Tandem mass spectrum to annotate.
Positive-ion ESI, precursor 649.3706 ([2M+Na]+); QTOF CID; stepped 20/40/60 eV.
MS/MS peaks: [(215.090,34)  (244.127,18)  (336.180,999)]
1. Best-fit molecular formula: C17H23N5O
2. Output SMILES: c1cccc(CN(CC)C2CCCN(c3cnn(C)c3)C2=O)n1
